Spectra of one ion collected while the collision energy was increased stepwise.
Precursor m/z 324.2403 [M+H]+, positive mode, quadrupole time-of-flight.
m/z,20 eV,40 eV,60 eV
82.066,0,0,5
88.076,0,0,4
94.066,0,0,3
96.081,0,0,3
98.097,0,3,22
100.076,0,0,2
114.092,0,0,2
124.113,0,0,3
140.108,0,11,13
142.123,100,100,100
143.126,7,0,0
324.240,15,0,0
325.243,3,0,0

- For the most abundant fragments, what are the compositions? 142.123 C8H16NO+; 140.108 C8H14NO+; 98.097 C6H12N+
- What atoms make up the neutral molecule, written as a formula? C16H29N5O2
- Structure, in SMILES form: Cc1cc(NC(=O)CN(C)CC2CCN(CCO)CC2)n(C)n1
